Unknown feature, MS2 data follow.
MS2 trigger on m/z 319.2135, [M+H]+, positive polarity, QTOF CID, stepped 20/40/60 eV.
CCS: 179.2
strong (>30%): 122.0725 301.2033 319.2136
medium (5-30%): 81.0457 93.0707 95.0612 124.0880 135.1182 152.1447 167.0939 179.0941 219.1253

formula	C17H26N4O2
smiles	CNc1nc(C)cc(C(=O)N2CCCC2C2CCCCC2O)n1
